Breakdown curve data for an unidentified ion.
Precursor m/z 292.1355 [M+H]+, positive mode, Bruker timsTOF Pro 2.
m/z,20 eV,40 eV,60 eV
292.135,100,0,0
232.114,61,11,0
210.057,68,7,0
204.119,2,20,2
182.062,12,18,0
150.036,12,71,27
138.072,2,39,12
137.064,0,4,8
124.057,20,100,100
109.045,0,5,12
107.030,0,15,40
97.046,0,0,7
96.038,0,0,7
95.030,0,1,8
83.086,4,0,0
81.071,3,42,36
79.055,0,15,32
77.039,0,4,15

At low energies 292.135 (C16H19FNO3+) dominates the spectrum; 124.057 (C7H7FN+) does so at high energies.
Fragments	232.114 C14H15FNO+, 210.057 C10H9FNO3+, 204.119 C13H15FN+, 182.062 C9H9FNO2+, 150.036 C8H5FNO+, 138.072 C8H9FN+, 124.057 C7H7FN+, 109.045 C7H6F+
Formula	C16H18FNO3
Smiles	COC(=O)Cc1ccc(NC(=O)C2CC=CCC2)cc1F
